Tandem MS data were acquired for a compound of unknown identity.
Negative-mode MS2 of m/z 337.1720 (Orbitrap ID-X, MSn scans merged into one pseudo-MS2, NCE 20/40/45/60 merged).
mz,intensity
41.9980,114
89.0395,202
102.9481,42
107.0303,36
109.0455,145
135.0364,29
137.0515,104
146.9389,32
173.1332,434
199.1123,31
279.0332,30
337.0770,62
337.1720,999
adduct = [M-H]-
formula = C21H23FN2O
name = 2-(4-tert-Butylphenyl)-N'-[(E)-(3-fluorophenyl)methylidene]cyclopropanecarbohydrazide
smiles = CC(C)(C)c1ccc(C2CC2C(=O)NN=Cc2cccc(F)c2)cc1
